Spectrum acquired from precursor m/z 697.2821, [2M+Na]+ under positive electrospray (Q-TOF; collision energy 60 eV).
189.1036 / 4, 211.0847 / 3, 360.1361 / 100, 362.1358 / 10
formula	C16H23N3O3S
smiles	O=C(c1ccccn1)N1CCCC(S(=O)(=O)NC2CCCC2)C1
